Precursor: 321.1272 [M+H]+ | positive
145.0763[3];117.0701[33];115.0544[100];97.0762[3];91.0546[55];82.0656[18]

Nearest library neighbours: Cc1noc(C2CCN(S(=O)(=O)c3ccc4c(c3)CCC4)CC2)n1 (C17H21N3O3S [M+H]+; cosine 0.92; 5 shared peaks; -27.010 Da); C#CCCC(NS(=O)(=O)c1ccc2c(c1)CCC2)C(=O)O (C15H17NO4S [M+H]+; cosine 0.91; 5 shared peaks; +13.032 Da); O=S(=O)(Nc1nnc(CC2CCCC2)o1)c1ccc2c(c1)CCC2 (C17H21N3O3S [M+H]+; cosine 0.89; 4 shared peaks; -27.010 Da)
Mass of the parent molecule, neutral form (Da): 320.1195
Provide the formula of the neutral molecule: C16H20N2O3S
Assign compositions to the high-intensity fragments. 117.0701 C9H9+, 115.0544 C9H7+, 91.0546 C7H7+
Tentative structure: Cc1noc(C)c1CCNS(=O)(=O)c1ccc2c(c1)CCC2
Instrument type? Bruker timsTOF Pro 2
CE: 60 eV
Collision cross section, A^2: 176.4
